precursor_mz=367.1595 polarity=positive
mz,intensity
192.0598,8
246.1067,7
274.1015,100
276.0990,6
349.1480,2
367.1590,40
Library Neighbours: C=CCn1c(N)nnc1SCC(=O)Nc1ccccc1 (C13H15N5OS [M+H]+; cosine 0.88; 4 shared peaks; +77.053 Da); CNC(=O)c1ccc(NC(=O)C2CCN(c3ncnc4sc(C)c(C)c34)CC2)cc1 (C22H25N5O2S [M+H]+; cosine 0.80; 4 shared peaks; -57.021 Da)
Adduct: [M+H]+
Formula: C20H22N4OS
Fragments: 274.1015 C14H16N3OS+, 246.1067 C13H16N3S+, 192.0598 C9H10N3S+
Smiles: C(C)(C)C(Sc1nnc(C)n1-c1ccccc1)C(=O)Nc1ccccc1
Instrument: Bruker timsTOF Pro 2
Collision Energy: 20 eV
Ccs: 191.1
